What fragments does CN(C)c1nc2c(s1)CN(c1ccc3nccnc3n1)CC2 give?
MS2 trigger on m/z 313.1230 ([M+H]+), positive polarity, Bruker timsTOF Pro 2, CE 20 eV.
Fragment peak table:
155.0646 (83, C7H11N2S+), 159.0674 (100, C8H7N4+), 167.0647 (5, C8H11N2S+), 313.1237 (18, C15H17N6S+)
